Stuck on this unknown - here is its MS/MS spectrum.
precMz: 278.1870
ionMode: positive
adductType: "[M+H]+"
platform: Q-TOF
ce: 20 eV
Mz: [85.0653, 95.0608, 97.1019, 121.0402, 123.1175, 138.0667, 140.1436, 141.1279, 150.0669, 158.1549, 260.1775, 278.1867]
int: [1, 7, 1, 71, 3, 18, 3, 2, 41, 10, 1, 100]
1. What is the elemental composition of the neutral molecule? C15H23N3O2
2. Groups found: urea, pyridine
3. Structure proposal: CC(C)(C)C1OCCC1CNC(=O)Nc1cccnc1
4. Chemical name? 3-{[(2S,3R)-2-tert-butyloxolan-3-yl]methyl}-1-(pyridin-3-yl)urea
